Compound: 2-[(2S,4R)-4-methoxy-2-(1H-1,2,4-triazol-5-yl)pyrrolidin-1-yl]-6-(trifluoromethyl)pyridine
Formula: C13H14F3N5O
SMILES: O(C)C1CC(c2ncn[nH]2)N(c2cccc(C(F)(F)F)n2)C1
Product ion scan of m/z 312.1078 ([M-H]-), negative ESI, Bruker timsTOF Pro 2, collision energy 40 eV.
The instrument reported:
# peak_mz | int
91.030 | 10
106.041 | 10
108.057 | 3
118.040 | 2
123.043 | 6
138.067 | 5
161.033 | 100
280.083 | 3
Ion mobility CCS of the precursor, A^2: 170.5
